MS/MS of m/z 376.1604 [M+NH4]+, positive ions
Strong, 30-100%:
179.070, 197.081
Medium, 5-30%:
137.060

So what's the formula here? C16H22O9. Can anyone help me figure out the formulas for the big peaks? 197.081 C10H13O4+, 179.070 C10H11O3+, 137.060 C8H9O2+. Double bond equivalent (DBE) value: 6. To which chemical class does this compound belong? Carbohydrates and carbohydrate conjugates. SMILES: COc1ccc(CCC(=O)O)c(OC2OC(CO)C(O)C(O)C2O)c1. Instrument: Orbitrap ID-X. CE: NCE 20%.
